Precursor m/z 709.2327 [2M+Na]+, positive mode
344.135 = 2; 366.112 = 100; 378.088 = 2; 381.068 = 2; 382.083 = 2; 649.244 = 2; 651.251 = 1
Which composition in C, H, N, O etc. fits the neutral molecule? C19H18FNO4. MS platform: Bruker timsTOF Pro 2. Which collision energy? 20 eV. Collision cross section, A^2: 255.4.
